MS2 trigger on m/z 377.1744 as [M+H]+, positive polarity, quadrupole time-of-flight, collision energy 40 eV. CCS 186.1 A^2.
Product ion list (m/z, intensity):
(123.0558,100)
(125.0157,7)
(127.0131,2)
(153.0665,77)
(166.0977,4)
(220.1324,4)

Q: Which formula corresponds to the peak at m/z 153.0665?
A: C7H9N2O2+
Q: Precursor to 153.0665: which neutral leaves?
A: C12H17ClN2
Q: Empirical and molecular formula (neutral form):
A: C19H25ClN4O2
Q: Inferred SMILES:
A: COCc1nn(C)cc1C(=O)N1CCCN(Cc2ccc(Cl)cc2)CC1
Q: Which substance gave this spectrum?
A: 1-[(4-chlorophenyl)methyl]-4-[3-(methoxymethyl)-1-methyl-1H-pyrazole-4-carbonyl]-1,4-diazepane
